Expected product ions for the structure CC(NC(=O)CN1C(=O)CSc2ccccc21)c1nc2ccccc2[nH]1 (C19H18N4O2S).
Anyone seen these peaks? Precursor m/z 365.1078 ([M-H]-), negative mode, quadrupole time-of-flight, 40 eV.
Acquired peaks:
{117.0465, 127} [C7H5N2-] {124.0231, 41} [C6H6NS-] {134.0073, 66} [C7H4NS-] {143.0617, 231} [C9H7N2-] {160.0880, 1000} [C9H10N3-] {164.0175, 46} [C8H6NOS-] {203.0281, 37} [C10H7N2OS-]
